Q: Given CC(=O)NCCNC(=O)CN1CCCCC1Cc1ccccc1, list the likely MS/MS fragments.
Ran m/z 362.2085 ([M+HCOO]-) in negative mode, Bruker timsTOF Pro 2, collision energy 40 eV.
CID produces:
[231.1524, 7] / [274.1906, 60] / [316.2021, 100]
CCS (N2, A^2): 191.1
